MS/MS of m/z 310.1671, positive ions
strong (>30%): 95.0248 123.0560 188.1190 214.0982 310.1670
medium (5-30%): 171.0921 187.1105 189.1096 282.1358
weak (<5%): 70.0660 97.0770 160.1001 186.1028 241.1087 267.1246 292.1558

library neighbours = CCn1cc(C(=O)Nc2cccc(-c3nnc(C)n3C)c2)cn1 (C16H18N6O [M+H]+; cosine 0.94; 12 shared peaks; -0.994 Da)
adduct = [M+H]+
neutral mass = 309.1590
formula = C17H19N5O
fragments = 282.1358 C15H16N5O+, 214.0982 C12H12N3O+, 188.1190 C11H14N3+, 171.0921 C11H11N2+, 123.0560 C6H7N2O+, 97.0770 C5H9N2+, 95.0248 C4H3N2O+
groups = amide; benzene ring; imidazole; pyrazole
smiles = CCn1cc(C(=O)Nc2cccc(-c3nc(C)c(C)[nH]3)c2)cn1
name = N-[3-(4,5-dimethyl-1H-imidazol-2-yl)phenyl]-1-ethyl-1H-pyrazole-4-carboxamide
instrument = Bruker timsTOF Pro 2
collision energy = 40 eV
